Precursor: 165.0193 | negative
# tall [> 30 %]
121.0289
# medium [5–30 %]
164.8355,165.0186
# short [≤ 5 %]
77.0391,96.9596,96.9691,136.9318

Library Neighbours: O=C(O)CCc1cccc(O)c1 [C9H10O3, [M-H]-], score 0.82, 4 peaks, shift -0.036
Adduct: [M-H]-
Formula: C8H6O4
Fragments: 121.0289 C7H5O2-
Neutral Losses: CO2 (carbon dioxide) to 121.0289
Class: Benzenoids > Benzene and substituted derivatives > Benzoic acids and derivatives
Name: Terephthalic acid
Smiles: C(=O)(O)c1ccc(C(=O)O)cc1
Instrument: Orbitrap ID-X
Collision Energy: NCE 20%
